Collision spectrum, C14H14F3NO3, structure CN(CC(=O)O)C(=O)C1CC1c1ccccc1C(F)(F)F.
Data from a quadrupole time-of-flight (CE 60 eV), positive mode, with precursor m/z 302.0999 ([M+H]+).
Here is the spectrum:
**s (>30%)** 164.044 [C10H6F2+], 145.045 [C10H6F+], 115.055, 193.046 [C11H7F2O+], 144.058, 116.062 [C9H8+], 165.051 [C10H7F2+], 195.042 [C11H6F3+]
**m (5-30%)** 125.039, 175.036 [C11H5F2+], 159.042 [C8H6F3+], 109.045 [C7H6F+], 127.055 [C10H7+], 163.036, 173.041
**w (<5%)** 133.045
CCS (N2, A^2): 159.5
